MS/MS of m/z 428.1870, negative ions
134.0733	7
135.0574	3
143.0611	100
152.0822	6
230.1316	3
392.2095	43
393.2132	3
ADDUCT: [M+Cl]-
FORMULA: C22H27N5O2
FRAGMENTS: 392.2095 C22H26N5O2-, 152.0822 C7H10N3O-, 143.0611 C9H7N2-
RDBE: 12
SMILES: Cc1cc(CCC(=O)NC2CC(Cn3ccnc3-c3ccccc3)CC2O)[nH]n1
INSTRUMENT: Bruker timsTOF Pro 2
COLLISION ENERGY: 40 eV
CCS: 202.8
